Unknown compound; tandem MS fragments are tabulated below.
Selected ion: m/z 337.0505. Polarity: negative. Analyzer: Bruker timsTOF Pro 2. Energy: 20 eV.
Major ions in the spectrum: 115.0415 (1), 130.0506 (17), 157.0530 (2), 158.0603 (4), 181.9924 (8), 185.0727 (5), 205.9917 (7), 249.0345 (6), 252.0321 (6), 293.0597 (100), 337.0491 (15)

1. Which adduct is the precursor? [M-H]-
2. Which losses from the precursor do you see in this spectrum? CO2 (carbon dioxide) to 293.0597
3. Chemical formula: C14H14N2O6S
4. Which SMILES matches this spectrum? O=C(O)C1CN(S(=O)(=O)c2ccccc2-c2ccno2)CCO1
